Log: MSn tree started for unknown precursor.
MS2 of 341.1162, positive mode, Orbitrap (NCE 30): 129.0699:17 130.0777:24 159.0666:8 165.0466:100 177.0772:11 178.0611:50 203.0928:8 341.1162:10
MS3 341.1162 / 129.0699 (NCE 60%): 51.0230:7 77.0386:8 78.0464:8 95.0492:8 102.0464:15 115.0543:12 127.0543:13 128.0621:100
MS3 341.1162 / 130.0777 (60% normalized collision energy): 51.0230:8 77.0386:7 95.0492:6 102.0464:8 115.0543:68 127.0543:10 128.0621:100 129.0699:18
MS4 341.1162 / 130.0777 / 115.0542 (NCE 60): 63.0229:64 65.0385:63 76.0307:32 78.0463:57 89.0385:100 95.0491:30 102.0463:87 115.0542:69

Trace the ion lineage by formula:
C18H18ClN4O+, minus C8H9ClN4O gives C10H9+
C18H18ClN4O+, minus C8H8ClN4O gives C10H10+, minus CH3 gives C9H7+
Adduct: [M+H]+
Formula: C18H17ClN4O
Smiles: c1cc(C(=O)NC2CC(c3ccc(Cl)cc3)C2)c2[nH]c(C)nc2n1
